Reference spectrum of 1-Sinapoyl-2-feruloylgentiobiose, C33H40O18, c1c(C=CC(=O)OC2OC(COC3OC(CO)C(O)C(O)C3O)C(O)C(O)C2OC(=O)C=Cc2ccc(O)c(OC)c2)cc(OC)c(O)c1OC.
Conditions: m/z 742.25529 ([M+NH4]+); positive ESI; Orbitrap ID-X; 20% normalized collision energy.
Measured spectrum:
# above 30% of base peak
207.06545; 177.05499; 339.10764
# 5-30%
369.11862
# below 5%
225.07652; 387.13013
